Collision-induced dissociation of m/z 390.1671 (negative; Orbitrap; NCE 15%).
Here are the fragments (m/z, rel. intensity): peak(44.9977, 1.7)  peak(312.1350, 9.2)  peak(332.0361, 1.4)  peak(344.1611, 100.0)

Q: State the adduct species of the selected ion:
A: [M+HCOO]-
Q: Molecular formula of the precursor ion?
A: C19H24N3O6-
Q: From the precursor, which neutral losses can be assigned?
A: CH2O2 (formic acid from the adduct) to 344.1611
Q: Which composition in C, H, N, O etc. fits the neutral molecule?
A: C18H23N3O4
Q: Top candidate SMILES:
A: CCC(CC)n1nccc1C(=O)NC(C(=O)OC)c1cccc(O)c1
